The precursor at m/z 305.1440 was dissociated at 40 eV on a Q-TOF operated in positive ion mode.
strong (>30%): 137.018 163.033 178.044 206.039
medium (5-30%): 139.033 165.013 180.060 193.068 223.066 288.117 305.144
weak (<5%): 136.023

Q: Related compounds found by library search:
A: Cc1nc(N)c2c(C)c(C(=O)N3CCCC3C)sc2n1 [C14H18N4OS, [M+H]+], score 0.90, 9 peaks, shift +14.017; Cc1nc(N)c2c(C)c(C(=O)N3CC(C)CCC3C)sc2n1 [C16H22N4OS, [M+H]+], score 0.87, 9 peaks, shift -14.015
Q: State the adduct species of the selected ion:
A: [M+H]+
Q: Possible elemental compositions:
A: C15H26ClO2P (+2.7 ppm), C15H20N4OS (+3.1 ppm), C9H22F2N4O3S (-4.4 ppm), C17H18F2N2O (-6.6 ppm); 32 CHNOPSFCl formulas within 10 ppm
Q: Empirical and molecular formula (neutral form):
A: C15H20N4OS
Q: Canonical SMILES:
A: Cc1nc(N)c2c(C)c(C(=O)NCCCC3CC3)sc2n1
Q: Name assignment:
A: 4-amino-N-(3-cyclopropylpropyl)-2,5-dimethylthieno[2,3-d]pyrimidine-6-carboxamide
